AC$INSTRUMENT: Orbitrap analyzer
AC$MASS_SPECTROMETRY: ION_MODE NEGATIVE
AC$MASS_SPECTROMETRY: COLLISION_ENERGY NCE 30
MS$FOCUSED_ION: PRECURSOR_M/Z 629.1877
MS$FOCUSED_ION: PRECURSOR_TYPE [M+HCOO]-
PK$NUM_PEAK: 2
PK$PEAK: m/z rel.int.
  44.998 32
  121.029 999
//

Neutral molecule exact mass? 584.1894
Proposed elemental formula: C30H32O12
Determine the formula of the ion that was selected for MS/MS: C31H33O14-
Q: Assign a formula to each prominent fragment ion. 44.998 CHO2-
Class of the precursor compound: Lipids and lipid-like molecules > Prenol lipids
What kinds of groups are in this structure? ester, lactone, alcohol, glycoside, benzene ring
Candidate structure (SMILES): CC12CC(O)C3CC1(OC1OC(COC(=O)c4ccccc4)C(O)C(O)C1O)C3(COC(=O)c1ccccc1)C(=O)O2
Give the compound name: Benzoylalbiflorin
In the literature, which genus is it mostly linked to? Paeonia
